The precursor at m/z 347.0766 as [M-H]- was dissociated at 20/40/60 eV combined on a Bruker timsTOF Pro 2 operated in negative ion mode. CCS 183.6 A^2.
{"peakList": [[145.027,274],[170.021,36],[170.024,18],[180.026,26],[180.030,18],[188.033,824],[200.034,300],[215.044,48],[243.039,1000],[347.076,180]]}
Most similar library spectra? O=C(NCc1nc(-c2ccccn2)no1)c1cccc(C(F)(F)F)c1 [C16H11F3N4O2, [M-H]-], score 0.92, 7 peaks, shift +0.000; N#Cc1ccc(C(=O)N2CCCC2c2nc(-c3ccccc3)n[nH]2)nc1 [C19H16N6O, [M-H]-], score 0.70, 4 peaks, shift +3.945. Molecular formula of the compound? C16H11F3N4O2. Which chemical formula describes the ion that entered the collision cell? C16H10F3N4O2-. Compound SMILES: C(NC(=O)c1ccc(C(F)(F)F)cc1)c1nc(-c2ccccn2)no1.
